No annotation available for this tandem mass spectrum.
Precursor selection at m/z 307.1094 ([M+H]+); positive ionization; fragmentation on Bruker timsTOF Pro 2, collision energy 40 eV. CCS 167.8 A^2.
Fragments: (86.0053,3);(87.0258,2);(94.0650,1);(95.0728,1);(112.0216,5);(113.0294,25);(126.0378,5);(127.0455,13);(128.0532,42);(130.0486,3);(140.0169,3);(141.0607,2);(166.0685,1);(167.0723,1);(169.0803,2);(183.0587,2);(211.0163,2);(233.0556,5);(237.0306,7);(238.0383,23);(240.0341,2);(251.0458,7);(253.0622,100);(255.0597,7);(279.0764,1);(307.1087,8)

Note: [M+H]+ assumed; M = 307.1094 - 1.0073 = 306.1021 Da.
Mass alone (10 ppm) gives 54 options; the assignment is C13H17F3N2OS, error +2.5 ppm, RDBE 5.
Taking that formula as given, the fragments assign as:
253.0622 C9H12F3N2OS+, loss of C4H6
238.0383 C8H9F3N2OS+, loss of C5H9
128.0532 C6H10NS+, loss of C7H8F3NO
127.0455 C6H9NS+, loss of C7H9F3NO
113.0294 C5H7NS+, loss of C8H11F3NO
Cleavage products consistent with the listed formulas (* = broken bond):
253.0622 *N(CC(F)(F)F)C(=O)c1cnc(C(C)C)s1
128.0532 *c1cnc(C(C)C)s1
127.0455 *c1cnc(C(C)C)s1
With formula C13H17F3N2OS, the structure that explains the spectrum is CC(C)c1ncc(C(=O)N(CC2CC2)CC(F)(F)F)s1.
